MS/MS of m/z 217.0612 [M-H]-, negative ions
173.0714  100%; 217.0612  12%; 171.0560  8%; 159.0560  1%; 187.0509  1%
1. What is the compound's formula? C11H10N2O3
2. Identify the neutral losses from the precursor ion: CO2 (carbon dioxide) to 173.0714, CH2O2 (formic acid (or H2O + CO)) to 171.0560
3. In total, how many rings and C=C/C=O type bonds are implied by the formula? 8
4. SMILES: OC(=O)CCc1nc2ccccc2[nH]c1=O
5. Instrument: Orbitrap ID-X
6. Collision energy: 15% (normalized)
